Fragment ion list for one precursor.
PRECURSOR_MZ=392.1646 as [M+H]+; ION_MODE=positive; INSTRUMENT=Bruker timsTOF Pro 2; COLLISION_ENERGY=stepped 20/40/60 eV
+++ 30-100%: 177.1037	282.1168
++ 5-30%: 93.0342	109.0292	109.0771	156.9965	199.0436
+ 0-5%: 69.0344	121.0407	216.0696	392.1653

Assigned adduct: [M+H]+. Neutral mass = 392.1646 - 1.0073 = 391.1573 Da.
Candidate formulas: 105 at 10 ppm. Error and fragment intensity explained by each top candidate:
C12H25N9O2S2 +0.2 ppm, 100%
C17H19F2N7O2 +1.3 ppm, 100%
C19H25N3O4S +1.9 ppm, 100%
Both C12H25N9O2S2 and C19H25N3O4S rationalize the MS/MS pattern to the same extent, and the correct formula is C19H25N3O4S (+1.9 ppm, RDBE 9).
Fragment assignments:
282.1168 C14H20NO3S+, loss of C5H6N2O
199.0436 C9H11O3S+, loss of C10H15N3O
177.1037 C10H13N2O+, loss of C9H13NO3S
156.9965 C6H5O3S+, loss of C13H21N3O
109.0771 C6H9N2+, loss of C13H17NO4S
93.0342 C6H5O+, loss of C13H21N3O3S
Formula C19H25N3O4S - structure CC(C)Oc1ccc(S(=O)(=O)NC2(c3noc(C4CC4)n3)CCCC2)cc1.
